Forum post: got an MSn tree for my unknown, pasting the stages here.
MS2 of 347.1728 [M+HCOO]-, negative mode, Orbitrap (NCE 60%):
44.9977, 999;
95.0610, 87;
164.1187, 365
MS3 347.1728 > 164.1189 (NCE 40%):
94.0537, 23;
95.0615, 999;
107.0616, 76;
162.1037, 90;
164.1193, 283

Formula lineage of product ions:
C17H23N4O4- -(C8H9NO4)-> C9H14N3-
{"formula": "C16H22N4O2", "smiles": "Cc1cc(C2CCCN(C(=O)NCCc3ccco3)C2)n[nH]1"}
